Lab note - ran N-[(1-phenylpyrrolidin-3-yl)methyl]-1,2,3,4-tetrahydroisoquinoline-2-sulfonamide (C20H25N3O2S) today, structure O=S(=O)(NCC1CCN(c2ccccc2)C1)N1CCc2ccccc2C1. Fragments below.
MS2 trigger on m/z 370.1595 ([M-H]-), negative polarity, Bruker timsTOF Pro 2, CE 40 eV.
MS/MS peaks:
{"ions": [[239.086,1.00],[221.075,0.55],[64.970,0.47],[63.963,0.12],[116.017,0.06],[240.084,0.02],[173.109,0.02]]}
CCS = 195.1
